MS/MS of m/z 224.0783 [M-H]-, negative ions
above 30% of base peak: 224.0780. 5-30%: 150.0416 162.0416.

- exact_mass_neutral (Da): 225.0862
- Candidate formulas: C8H19NO2S2 (-0.6 ppm), C6H13F2N5S (-1.8 ppm), C8H11N5O3 (-2.7 ppm), C7H15NO7 (+3.2 ppm)
- Composition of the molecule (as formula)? C8H11N5O3
- Peak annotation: 162.0416 C6H4N5O-, 150.0416 C5H4N5O-
- Natural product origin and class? Alkaloids > Pseudoalkaloids
- Known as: acyclovir
- Top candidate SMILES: Nc1nc(=O)c2ncn(COCCO)c2[nH]1
- Occurs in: Epicoccum nigrum
- MS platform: Orbitrap ID-X
- Energy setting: NCE 20
